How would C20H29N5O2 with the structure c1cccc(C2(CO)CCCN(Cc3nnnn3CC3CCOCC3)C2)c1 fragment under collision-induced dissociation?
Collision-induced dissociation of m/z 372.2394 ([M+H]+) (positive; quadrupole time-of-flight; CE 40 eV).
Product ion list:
strong (>30%): 204.1393
medium (5-30%): 98.0974 186.1286
weak (<5%): 143.0871
